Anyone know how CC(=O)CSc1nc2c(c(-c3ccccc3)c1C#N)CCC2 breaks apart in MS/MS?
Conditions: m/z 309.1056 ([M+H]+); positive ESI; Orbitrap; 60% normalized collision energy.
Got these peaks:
S [over 30%]: [251.0636 [C15H11N2S+], 253.0793 [C15H13N2S+], 265.0793 [C16H13N2S+], 267.0949 [C16H15N2S+]]
M [5 to 30%]: [43.0177 [C2H3O+], 206.0962, 219.0915 [C15H11N2+], 224.1069, 233.1071, 237.1021, 239.0637 [C14H11N2S+], 240.0840 [C15H14NS+], 252.0714 [C15H12N2S+]]
W [up to 5%]: [165.0697, 179.0852 [C14H11+], 218.0839 [C15H10N2+], 234.1152, 250.0679 [C16H12NS+], 266.0874 [C16H14N2S+]]
